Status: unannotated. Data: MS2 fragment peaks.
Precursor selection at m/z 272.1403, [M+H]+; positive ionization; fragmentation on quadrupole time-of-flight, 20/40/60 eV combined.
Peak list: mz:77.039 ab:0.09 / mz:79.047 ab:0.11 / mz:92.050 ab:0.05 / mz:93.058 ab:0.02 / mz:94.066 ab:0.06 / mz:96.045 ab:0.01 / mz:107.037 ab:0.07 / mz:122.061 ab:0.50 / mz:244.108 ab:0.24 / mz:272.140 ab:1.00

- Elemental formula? C15H17N3O2
- Structure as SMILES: COc1cccc(Cn2cnc(C3CCC3)cc2=O)n1
